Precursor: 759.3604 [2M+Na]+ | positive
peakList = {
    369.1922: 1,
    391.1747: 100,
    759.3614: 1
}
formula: C20H24N4O3
fragments: 391.1747 C20H24N4NaO3+
rdbe: 11
instrument: Bruker timsTOF Pro 2
collision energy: stepped 20/40/60 eV
ccs: 265.9
